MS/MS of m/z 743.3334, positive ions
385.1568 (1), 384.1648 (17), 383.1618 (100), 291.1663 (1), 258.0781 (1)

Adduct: [2M+Na]+
Formula: C16H28N2O5S
Smiles: CCCCC(C(=O)N1CC(C)C(C)(C(=O)O)C1)N1CCCS1(=O)=O
Instrument: Bruker timsTOF Pro 2
Collision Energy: 60 eV
Ccs: 262.6
